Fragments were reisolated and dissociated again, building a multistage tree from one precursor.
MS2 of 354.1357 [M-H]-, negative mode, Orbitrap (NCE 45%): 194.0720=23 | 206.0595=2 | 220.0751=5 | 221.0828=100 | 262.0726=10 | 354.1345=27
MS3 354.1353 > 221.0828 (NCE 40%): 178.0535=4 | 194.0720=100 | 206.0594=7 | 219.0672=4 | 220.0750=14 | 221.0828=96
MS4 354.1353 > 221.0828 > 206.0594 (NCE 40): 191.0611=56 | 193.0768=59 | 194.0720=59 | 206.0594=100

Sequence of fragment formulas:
C21H16N5O- -(C8H7NO)-> C13H9N4- -(CH3)-> C12H6N4-
Q: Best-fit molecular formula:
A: C21H17N5O
Q: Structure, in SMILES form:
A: O=C1Nc2cc3[nH]nc(-c4ccncc4)c3cc2CN1Cc1ccccc1
